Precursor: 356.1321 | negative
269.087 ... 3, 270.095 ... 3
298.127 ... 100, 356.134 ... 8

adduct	[M-H]-
formula	C17H21F2NO5
smiles	CCOc1cc(C(=O)N2CCCC(F)(F)CC2)ccc1OCC(=O)O
instrument	Bruker timsTOF Pro 2
collision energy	20 eV
ccs	187.6
